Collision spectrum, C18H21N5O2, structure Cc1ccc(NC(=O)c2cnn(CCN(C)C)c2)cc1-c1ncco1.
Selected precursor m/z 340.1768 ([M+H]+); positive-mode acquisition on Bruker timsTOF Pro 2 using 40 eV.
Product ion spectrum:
(72.081 : 100)
(70.065 : 7)
(121.040 : 7)
(295.120 : 4)
